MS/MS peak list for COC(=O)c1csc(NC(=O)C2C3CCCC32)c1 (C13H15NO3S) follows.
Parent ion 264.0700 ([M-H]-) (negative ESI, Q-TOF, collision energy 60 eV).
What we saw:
MZ | rel. int. % | ion
--- | --- | ---
95.9919 | 100 | C4H2NS-
114.9861 | 22 | 
84.9760 | 14 | 
172.0775 | 6 | 
111.9865 | 5 | C4H2NOS-
155.0053 | 3 | C6H5NO2S-
123.9854 | 3 | C5H2NOS-
Ion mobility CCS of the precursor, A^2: 167.3
